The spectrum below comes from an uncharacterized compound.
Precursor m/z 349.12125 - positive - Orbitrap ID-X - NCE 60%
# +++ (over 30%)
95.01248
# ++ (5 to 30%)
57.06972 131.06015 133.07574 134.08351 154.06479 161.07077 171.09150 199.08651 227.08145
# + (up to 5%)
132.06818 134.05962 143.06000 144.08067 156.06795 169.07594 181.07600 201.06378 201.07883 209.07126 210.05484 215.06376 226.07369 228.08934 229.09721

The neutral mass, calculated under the [M+H]+ assumption, is 349.12125 - 1.0073 = 348.1140 Da.
Of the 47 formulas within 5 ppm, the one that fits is C17H20N2O4S (-1.2 ppm, RDBE 9).
Here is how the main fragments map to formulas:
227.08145 C13H11N2O2+, loss of C4H10O2S
199.08651 C12H11N2O+, loss of C5H10O3S
171.09150 C11H11N2+, loss of C6H10O4S
161.07077 C9H9N2O+, loss of C8H12O3S
95.01248 C5H3O2+, loss of C12H18N2O2S
The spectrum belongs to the C17H20N2O4S compound CC(C)CS(=O)(=O)Nc1ccc2c(c1)N(C(=O)c1ccco1)CC2.
